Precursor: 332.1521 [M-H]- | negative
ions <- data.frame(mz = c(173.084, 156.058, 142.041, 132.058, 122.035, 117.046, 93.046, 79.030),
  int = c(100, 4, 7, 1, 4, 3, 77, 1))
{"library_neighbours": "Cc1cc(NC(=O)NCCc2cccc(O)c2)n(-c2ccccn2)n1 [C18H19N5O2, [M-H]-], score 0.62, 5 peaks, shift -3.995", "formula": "C19H19N5O", "fragments": "173.084 C9H9N4-; 156.058 C9H6N3-; 142.041 C8H4N3-; 122.035 C5H4N3O-", "smiles": "Cc1cc(NC(=O)NC2Cc3ccccc3C2)n(-c2ccccn2)n1", "instrument": "Bruker timsTOF Pro 2", "collision_energy": "40 eV", "ccs": "189.3"}
